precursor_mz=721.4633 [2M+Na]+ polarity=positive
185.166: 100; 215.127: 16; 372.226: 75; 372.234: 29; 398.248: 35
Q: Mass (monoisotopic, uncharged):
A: 349.2365
Q: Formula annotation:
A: C19H31N3O3
Q: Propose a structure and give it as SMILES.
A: Cc1noc(C)c1COC1CCN(CC(=O)N(CC(C)C)C2CC2)C1
Q: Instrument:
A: Bruker timsTOF Pro 2
Q: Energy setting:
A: 40 eV
Q: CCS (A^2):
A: 250.5
